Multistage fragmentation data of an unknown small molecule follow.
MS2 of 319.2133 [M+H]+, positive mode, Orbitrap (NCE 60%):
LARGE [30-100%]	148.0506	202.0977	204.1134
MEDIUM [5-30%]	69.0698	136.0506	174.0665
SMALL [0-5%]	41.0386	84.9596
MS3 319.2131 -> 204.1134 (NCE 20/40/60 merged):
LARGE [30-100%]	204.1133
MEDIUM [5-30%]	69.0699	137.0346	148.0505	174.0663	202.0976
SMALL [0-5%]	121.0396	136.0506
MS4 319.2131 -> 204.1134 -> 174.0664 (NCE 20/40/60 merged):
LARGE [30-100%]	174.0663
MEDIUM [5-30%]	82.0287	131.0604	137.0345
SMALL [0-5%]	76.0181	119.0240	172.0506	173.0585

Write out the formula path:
C17H27N4O2+ -(C6H13NO)-> C11H14N3O+ -(C2H6)-> C9H8N3O+
FORMULA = C17H26N4O2
SMILES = CCC1(O)CCN(C(=O)Nc2ccc(N3CCCCC3)nc2)C1
